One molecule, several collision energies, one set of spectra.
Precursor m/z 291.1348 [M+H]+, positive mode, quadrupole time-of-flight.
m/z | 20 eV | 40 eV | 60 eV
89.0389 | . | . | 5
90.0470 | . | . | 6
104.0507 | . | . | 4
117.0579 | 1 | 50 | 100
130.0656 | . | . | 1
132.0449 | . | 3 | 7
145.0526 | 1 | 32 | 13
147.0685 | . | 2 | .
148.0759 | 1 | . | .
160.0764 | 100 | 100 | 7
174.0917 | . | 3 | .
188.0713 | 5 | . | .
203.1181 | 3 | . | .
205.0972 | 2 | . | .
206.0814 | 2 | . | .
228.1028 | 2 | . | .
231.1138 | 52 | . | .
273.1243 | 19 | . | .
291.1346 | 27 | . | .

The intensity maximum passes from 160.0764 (C10H10NO+) at low energy to 117.0579 (C8H7N+) at high energy.
Fragments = 273.1243 C15H17N2O3+; 231.1138 C13H15N2O2+; 160.0764 C10H10NO+; 145.0526 C9H7NO+; 117.0579 C8H7N+
Formula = C15H18N2O4
Smiles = COc1ccc2c(ccn2CC(=O)NC(C)CC(=O)O)c1
